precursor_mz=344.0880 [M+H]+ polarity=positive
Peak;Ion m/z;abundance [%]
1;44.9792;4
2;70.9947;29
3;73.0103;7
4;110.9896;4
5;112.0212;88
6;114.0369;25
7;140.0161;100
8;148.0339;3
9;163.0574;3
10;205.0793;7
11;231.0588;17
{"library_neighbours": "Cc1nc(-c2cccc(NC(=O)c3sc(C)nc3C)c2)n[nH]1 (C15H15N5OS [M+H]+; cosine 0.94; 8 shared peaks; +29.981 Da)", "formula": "C17H17N3OS2", "fragments": "231.0588 C12H11N2OS+, 205.0793 C11H13N2S+, 140.0161 C6H6NOS+, 114.0369 C5H8NS+, 112.0212 C5H6NS+", "smiles": "Cc1ccc(-c2nc(NC(=O)c3sc(C)nc3C)sc2C)cc1", "instrument": "Orbitrap ID-X", "collision_energy": "60% (normalized)"}
